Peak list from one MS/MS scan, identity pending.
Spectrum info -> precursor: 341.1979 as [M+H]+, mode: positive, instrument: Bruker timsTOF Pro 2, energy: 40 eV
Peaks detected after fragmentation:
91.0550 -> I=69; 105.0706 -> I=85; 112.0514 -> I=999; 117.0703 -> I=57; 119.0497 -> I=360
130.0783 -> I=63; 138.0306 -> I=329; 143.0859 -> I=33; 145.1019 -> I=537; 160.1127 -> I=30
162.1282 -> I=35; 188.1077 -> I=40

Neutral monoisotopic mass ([M+H]+): 341.1979 - 1.0073 = 340.1906 Da
Exam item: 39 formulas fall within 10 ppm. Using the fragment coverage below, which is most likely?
C16H25FN4O3 -1.3 ppm, 100%
C19H24N4O2 +2.1 ppm, 100%
C12H21FN10O +6.6 ppm, 88%
C16H28N4O2S -7.9 ppm, 100%
Coverage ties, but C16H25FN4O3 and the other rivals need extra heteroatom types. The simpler C19H24N4O2 is right (+2.1 ppm; RDBE 10).
Annotated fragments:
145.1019 C11H13+, loss of C8H12N4O2
138.0306 C5H4N3O2+, loss of C14H21N
112.0514 C4H6N3O+, loss of C15H19NO
105.0706 C8H9+, loss of C11H16N4O2
91.0550 C7H7+, loss of C12H18N4O2; benzyl/tropylium
Matched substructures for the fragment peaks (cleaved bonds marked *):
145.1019 *CCCC(*)c1ccccc1C
138.0306 *Oc1ccc(NC(*)=O)nn1
112.0514 *Nc1ccc(O*)nn1
105.0706 *C(*)c1ccccc1C
Our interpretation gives 2-(2-methylphenyl)-N-[6-(propan-2-yloxy)pyridazin-3-yl]pyrrolidine-1-carboxamide (C19H24N4O2): Cc1ccccc1C1CCCN1C(=O)Nc1ccc(OC(C)C)nn1
